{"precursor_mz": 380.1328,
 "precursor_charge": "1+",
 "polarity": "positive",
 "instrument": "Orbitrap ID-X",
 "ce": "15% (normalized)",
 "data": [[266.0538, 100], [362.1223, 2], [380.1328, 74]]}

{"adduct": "[M+H]+", "formula": "C17H16F3N5O2", "groups": "amide; lactam; aniline nitrogen; benzene ring; pyrimidine; trifluoromethyl", "smiles": "c1ccc(C(=O)NCC2CNC(=O)C2)cc1Nc1nccc(C(F)(F)F)n1"}
